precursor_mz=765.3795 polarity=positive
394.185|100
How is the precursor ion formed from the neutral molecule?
[2M+Na]+
Molecular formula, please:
C19H25N5O3
Write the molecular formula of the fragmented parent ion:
C38H50N10NaO6+
Which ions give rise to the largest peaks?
394.185 C19H25N5NaO3+
Which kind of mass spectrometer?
Bruker timsTOF Pro 2
Energy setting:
20 eV
Collision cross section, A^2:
261.5
